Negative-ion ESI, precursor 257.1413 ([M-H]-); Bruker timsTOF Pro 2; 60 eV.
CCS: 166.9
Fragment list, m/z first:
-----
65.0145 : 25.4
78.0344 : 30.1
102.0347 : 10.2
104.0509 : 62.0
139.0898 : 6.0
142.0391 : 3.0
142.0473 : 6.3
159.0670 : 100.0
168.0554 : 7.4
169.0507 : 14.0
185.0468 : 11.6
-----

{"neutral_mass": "258.1481", "precursor_ion": "C14H17N4O-", "fragments": "185.0468 C9H5N4O-; 169.0507 C9H5N4-; 159.0670 C8H7N4-; 78.0344 C5H4N-; 65.0145 C3HN2-", "formula": "C14H18N4O", "rdbe": "8", "groups": "amide, pyridine, pyrazole", "smiles": "CC(C)CCC(=O)Nc1cc(-c2ccncc2)n[nH]1"}
